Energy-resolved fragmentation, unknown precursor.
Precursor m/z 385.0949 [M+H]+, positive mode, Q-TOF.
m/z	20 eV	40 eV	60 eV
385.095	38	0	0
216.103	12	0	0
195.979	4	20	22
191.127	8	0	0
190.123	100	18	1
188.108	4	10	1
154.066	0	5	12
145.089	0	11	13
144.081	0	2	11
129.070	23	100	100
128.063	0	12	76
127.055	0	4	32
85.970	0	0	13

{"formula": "C16H15F3N4O2S", "smiles": "O=C(Nc1nnc(C(F)(F)F)s1)N1CCOC2(CCc3ccccc32)C1"}
